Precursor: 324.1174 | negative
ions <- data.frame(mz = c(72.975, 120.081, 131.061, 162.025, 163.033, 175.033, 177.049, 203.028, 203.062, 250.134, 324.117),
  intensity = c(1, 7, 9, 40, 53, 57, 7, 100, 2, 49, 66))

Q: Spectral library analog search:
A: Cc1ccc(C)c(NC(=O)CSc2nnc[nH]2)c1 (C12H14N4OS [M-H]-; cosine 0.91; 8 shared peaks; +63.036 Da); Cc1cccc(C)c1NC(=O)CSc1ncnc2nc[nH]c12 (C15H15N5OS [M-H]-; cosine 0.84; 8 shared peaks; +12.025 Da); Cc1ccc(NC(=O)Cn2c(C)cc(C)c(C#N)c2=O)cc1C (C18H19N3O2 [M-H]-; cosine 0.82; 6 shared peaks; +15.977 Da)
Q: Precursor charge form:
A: [M-H]-
Q: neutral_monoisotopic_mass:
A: 325.1249
Q: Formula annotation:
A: C18H19N3OS
Q: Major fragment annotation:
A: 203.028 C10H7N2OS-; 177.049 C9H9N2S-; 175.033 C9H7N2S-; 163.033 C8H7N2S-; 162.025 C8H6N2S-; 131.061 C8H7N2-; 120.081 C8H10N-
Q: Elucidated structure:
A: C(=O)(CSc1nc2ccc(C)cc2[nH]1)Nc1ccc(C)c(C)c1
Q: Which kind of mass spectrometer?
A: Orbitrap ID-X
Q: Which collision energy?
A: NCE 20/30/60 merged
